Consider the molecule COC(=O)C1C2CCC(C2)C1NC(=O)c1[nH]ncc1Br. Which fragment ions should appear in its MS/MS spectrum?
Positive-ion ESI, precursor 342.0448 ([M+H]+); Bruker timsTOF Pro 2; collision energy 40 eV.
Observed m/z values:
{189.9606, 0.08} [C4H5BrN3O+]  {172.9350, 0.20} [C4H2BrN2O+]  {138.0920, 0.03} [C8H12NO+]  {121.0653, 1.00} [C8H9O+]  {93.0708, 0.10} [C7H9+]  {93.0340, 0.37} [C6H5O+]
